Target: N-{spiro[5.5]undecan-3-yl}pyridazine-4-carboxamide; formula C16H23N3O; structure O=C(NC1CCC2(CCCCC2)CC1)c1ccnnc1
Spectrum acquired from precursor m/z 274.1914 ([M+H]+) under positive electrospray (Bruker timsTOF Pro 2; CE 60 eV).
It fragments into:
|mz|int|assignment|
|:---|:---|:---|
|67.055|5|C5H7+|
|79.030|21|C4H3N2+|
|79.055|6|C6H7+|
|80.014|3||
|81.045|100|C4H5N2+|
|82.029|6|C4H4NO+|
|91.055|3|C7H7+|
|93.071|3|C7H9+|
|95.086|9|C7H11+|
|96.056|8|C4H6N3+|
|97.040|8||
|107.024|17|C5H3N2O+|
|107.086|3|C8H11+|
|109.040|6|C5H5N2O+|
|124.051|33|C5H6N3O+|
|166.159|4|C11H20N+|
